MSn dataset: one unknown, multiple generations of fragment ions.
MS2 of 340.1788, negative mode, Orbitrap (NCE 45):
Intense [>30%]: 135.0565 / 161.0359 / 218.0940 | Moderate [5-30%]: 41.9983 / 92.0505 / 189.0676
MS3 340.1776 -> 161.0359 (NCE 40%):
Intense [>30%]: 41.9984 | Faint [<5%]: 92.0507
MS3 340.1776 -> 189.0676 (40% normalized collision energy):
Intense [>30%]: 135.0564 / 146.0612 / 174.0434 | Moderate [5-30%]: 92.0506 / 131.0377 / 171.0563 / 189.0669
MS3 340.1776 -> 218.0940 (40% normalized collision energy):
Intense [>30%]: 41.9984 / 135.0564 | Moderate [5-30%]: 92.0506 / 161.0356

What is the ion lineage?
C18H22N5O2- -(C10H17N3)-> C8H5N2O2-
C18H22N5O2- -(C8H13N3)-> C10H9N2O2-
C18H22N5O2- -(C7H10N2)-> C11H12N3O2-
{"adduct": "[M-H]-", "formula": "C18H23N5O2", "smiles": "CCn1cnc2c1CCN(C(C)C(=O)Nc1ccc(C(N)=O)cc1)C2"}
